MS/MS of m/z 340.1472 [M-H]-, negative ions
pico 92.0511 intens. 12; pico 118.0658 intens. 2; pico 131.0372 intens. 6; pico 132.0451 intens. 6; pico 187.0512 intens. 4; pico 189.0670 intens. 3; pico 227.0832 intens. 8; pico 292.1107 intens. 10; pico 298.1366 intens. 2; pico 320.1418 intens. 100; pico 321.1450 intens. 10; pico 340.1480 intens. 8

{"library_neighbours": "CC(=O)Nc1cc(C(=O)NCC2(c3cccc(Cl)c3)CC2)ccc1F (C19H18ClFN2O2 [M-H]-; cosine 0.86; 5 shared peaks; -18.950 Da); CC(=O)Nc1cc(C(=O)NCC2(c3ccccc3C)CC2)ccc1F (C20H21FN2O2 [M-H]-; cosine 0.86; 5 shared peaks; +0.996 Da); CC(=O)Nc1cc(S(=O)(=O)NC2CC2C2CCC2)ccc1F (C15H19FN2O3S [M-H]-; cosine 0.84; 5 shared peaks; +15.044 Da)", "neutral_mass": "341.1540", "formula": "C19H20FN3O2", "precursor_ion": "C19H19FN3O2-", "fragments": "320.1418 C19H18N3O2-; 292.1107 C17H14N3O2-; 92.0511 C6H6N-", "smiles": "CC(=O)Nc1cc(C(=O)N2CCC(Nc3ccccc3)C2)ccc1F", "name": "N-{2-fluoro-5-[3-(phenylamino)pyrrolidine-1-carbonyl]phenyl}acetamide", "instrument": "Bruker timsTOF Pro 2", "collision_energy": "stepped 20/40/60 eV", "ccs": "180.4"}
